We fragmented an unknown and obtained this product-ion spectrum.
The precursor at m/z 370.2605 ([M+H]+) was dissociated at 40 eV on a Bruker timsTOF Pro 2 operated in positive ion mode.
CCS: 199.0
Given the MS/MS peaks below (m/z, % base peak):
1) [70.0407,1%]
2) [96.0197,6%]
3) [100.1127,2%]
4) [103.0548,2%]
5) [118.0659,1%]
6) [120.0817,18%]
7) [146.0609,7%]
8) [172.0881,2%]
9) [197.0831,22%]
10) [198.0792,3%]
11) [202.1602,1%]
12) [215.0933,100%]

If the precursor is [M+H]+, then M = 370.2605 - 1.0073 = 369.2532 Da.
Tolerance 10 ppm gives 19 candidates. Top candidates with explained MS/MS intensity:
C21H31N5O +1.0 ppm, 100%
C13H35N7O3S +2.7 ppm, 75%
C19H36N3O2P -3.5 ppm, 95%
C20H35NO5 +4.6 ppm, 92%
C18H37F2NO2S +5.2 ppm, 77%
Selected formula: C21H31N5O (error +1.0 ppm, RDBE 9).
Fragment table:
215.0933 C11H11N4O+, loss of C10H21N
198.0792 C10H8N5+, loss of C11H24O
197.0831 C11H9N4+, loss of C10H23NO
146.0609 C9H8NO+, loss of C12H24N4
120.0817 C8H10N+, loss of C13H22N4O
96.0197 C3H2N3O+, loss of C18H30N2
Interpreted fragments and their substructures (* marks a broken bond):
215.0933 *C(CNC(=O)c1ncn(*)n1)c1ccccc1
146.0609 *C(=O)NCC(*)c1ccccc1
120.0817 *NCC(*)c1ccccc1
96.0197 *C(=O)c1ncn(*)n1
Hence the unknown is CC1CCN(C(CNC(=O)c2ncn(C(C)(C)C)n2)c2ccccc2)CC1, corresponding to C21H31N5O.
